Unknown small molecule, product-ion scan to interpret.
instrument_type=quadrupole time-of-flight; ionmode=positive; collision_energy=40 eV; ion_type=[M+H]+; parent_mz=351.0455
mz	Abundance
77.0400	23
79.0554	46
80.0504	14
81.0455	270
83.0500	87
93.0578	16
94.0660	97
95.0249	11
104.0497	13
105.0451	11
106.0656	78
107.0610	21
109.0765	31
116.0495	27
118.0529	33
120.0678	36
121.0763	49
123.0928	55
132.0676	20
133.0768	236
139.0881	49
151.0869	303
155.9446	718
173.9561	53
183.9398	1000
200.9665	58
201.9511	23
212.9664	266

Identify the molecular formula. C14H15BrN4O2
Translate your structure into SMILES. O=C(NCC1CCOC1c1cn[nH]c1)c1ncccc1Br
